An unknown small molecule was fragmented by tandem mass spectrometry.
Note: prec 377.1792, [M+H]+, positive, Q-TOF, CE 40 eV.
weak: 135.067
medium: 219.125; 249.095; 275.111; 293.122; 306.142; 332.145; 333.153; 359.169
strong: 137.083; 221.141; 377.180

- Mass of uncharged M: 376.1711
- Precursor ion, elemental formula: C19H23F2N4O2+
- Base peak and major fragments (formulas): 333.153 C17H19F2N4O+; 293.122 C14H15F2N4O+; 275.111 C14H13F2N4+
- Looking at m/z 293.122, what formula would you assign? C14H15F2N4O+
- what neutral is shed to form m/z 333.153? C2H4O
- What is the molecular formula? C19H22F2N4O2
- Note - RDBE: 10
- Can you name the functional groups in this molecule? aniline nitrogen; benzene ring; morpholine; pyrimidine; aryl fluoride
- Suggested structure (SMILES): Fc1ccc(C2CN(c3nccc(NC4CCCOC4)n3)CCO2)cc1F
